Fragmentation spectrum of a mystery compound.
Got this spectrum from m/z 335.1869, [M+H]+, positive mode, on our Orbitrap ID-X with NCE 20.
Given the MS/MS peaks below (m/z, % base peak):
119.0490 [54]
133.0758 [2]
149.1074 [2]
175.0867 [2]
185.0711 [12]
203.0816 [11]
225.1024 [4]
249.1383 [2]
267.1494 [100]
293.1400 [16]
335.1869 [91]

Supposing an [M+H]+ ion, M works out to 335.1869 - 1.0073 = 334.1796 Da.
The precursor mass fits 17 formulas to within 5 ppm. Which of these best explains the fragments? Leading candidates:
C12H24ClFN8 -0.1 ppm, 65%
C20H22N4O +0.8 ppm, 95%
C10H20F2N10O +2.0 ppm, 93%
Fragment-based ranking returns C20H22N4O; error = +0.8 ppm, RDBE = 12.
Taking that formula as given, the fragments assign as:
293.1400 C17H17N4O+, loss of propene (C3H6)
267.1494 C17H19N2O+, loss of C3H4N2
225.1024 C14H13N2O+, loss of C6H10N2
185.0711 C11H9N2O+, loss of C9H14N2
119.0490 C8H7O+, loss of C12H16N4
Final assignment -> 3-[(1H-imidazol-1-yl)methyl]-N-(propan-2-yl)-N-[(pyridin-2-yl)methyl]benzamide, C20H22N4O, c1cccc(CN(C(=O)c2cccc(Cn3ccnc3)c2)C(C)C)n1
